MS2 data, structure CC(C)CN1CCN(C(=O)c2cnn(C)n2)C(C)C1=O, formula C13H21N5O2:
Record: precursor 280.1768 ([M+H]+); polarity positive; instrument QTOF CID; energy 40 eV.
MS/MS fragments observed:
over 30% | 110.035 153.078
5 to 30% | 83.025 100.113 109.052 179.094 209.140
CCS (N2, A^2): 167.6
